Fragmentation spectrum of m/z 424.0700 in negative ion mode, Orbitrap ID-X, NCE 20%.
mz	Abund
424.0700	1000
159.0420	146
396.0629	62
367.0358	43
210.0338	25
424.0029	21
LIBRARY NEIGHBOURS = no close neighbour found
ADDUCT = [M-H]-
FORMULA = C17H14F3N5O3S
RDBE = 12
SMILES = Cn1nnnc1-c1cccc(S(=O)(=O)NC(=O)Cc2ccc(C(F)(F)F)cc2)c1
